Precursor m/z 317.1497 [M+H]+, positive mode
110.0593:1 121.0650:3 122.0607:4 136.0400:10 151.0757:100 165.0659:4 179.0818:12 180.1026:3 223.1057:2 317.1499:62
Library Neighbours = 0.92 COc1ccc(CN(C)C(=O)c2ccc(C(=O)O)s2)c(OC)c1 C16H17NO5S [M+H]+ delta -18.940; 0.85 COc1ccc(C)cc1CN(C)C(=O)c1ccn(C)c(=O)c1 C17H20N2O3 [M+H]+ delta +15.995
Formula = C17H20N2O4
Fragments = 179.0818 C9H11N2O2+; 165.0659 C8H9N2O2+; 151.0757 C9H11O2+; 136.0400 C7H6NO2+
Groups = amide, methoxy, benzene ring, pyridine
Smiles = COc1ccc(CN(C)C(=O)c2ccn(C)c(=O)c2)c(OC)c1
Instrument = Bruker timsTOF Pro 2
Collision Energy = 20 eV
Ccs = 172.2
